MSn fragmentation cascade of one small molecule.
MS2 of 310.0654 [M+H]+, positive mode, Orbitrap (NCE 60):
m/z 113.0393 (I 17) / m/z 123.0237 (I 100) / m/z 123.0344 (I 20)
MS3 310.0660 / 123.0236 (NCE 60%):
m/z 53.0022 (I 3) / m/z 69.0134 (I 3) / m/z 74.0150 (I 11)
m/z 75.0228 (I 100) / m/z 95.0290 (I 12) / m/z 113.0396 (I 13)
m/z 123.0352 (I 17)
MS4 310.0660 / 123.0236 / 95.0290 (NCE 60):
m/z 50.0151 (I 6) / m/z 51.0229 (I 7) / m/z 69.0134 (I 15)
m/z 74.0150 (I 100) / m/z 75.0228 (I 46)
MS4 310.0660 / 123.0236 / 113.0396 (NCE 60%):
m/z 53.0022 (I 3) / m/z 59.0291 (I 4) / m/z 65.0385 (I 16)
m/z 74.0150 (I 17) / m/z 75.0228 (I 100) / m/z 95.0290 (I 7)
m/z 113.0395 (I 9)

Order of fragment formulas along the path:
C13H13FN3O3S+, minus C6H9N3O2S gives C7H4FO+, minus CO gives C6H4F+
1. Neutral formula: C13H12FN3O3S
2. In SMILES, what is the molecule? CSc1nnc(C)c(=O)n1COC(=O)c1cccc(F)c1
